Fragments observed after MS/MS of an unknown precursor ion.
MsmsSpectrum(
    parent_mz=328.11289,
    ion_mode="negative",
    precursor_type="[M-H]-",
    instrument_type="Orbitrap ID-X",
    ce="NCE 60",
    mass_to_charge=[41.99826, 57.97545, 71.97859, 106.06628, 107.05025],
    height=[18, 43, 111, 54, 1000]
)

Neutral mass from [M-H]-: 328.11289 + 1.0073 = 329.1202 Da.
Elemental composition C17H19N3O2S (+1.1 ppm, RDBE 10), picked from 25 formulas within 5 ppm.
Top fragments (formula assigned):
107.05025 C7H7O-, loss of C10H11N3OS
106.06628 C7H8N-, loss of C10H10N2O2S
71.97859 CN2S-, loss of C16H18NO2
57.97545 CNS-, loss of C16H18N2O2
Rough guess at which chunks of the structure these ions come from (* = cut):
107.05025 *Oc1cccc(C)c1
106.06628 *NCc1ccccc1
Identified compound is 2-{[(3-methylphenyl)oxy]acetyl}-N-(phenylmethyl)hydrazinecarbothioamide; C17H19N3O2S; Cc1cccc(OCC(=O)NNC(=S)NCc2ccccc2)c1
